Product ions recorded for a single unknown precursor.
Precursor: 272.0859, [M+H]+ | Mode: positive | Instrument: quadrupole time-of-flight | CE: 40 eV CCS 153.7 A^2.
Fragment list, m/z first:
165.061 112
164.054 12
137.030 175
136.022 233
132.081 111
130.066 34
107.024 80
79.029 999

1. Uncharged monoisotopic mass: 271.0779
2. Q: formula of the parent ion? C14H14N3OS+
3. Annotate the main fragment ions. 165.061 C9H11NS+; 137.030 C7H7NS+; 136.022 C7H6NS+; 132.081 C9H10N+; 130.066 C9H8N+; 107.024 C5H3N2O+; 79.029 C4H3N2+
4. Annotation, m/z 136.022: C7H6NS+
5. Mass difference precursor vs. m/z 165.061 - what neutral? C5H3N2O
6. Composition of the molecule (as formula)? C14H13N3OS
7. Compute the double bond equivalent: 10
8. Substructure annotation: amide; thioether; benzene ring
9. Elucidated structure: O=C(c1cnccn1)N1CCCSc2ccccc21
10. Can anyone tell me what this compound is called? 5-(pyrazine-2-carbonyl)-2,3,4,5-tetrahydro-1,5-benzothiazepine
